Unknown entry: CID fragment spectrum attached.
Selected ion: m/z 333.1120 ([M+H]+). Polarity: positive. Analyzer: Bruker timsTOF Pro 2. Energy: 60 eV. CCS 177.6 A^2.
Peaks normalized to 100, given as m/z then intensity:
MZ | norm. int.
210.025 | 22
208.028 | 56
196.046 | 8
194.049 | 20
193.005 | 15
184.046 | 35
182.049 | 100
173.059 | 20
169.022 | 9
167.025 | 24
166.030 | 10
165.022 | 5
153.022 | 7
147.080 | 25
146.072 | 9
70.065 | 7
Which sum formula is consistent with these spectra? C16H17ClN4O2. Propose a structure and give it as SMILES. Cn1c(NC(=O)C2CC(=O)N(C3CC3)C2)nc2cc(Cl)ccc21.
